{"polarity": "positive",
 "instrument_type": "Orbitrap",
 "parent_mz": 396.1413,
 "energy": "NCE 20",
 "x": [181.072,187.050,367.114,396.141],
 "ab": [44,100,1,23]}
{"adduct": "[M+H]+", "neutral_mass": "395.1342", "formula": "C18H17N7O4", "precursor_ion": "C18H18N7O4+", "smiles": "Cn1ccnc1C1(CNC(=O)c2ccc(-n3cc[nH]c3=O)cc2)NC(=O)NC1=O"}
